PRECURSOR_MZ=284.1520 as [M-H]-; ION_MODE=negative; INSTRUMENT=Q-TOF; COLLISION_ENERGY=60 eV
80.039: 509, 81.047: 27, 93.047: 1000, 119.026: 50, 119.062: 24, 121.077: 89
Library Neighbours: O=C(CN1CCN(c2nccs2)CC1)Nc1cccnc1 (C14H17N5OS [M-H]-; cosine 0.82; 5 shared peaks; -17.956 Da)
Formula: C15H19N5O
Smiles: CN(CC1CCc2nccn2C1)C(=O)Nc1ccncc1
Name: 3-({5H,6H,7H,8H-imidazo[1,2-a]pyridin-6-yl}methyl)-3-methyl-1-(pyridin-4-yl)urea
